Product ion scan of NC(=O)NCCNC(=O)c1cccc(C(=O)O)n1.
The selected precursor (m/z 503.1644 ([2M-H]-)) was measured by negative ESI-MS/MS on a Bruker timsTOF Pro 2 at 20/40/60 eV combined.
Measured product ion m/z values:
251.079/100 <C10H11N4O4->
164.083/50 <C8H10N3O->
234.052/50 <C10H8N3O4->
190.063/35 <C9H8N3O2->
85.041/2 <C3H5N2O->
CCS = 209.9
